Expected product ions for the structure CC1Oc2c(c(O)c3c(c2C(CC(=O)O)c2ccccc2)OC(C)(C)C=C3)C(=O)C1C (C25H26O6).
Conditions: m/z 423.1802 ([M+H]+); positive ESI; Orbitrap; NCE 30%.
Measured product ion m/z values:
• 275.1282 ... 999 "C16H19O4+"
• 107.0490 ... 664
• 363.1593 ... 362 "C23H23O4+"
• 405.1703 ... 75 "C25H25O5+"
• 301.1078 ... 67 "C17H17O5+"
• 149.0597 ... 60 "C9H9O2+"
• 79.0541 ... 21 "C6H7+"
